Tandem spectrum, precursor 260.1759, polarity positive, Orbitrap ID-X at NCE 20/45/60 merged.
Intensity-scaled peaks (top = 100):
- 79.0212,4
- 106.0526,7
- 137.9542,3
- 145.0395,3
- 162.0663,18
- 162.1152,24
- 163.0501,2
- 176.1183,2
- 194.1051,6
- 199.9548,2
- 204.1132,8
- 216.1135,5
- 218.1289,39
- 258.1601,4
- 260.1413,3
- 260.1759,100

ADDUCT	[M+H]+
CANDIDATE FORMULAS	C15H21N3O (+0.6 ppm), C12H22FN3O2 (-3.8 ppm)
FORMULA	C15H21N3O
GROUPS	amide, pyridine, pyrrolidine
SMILES	C1C(C)CCN1c1cc(C(=O)N2CC(C)C2)ccn1
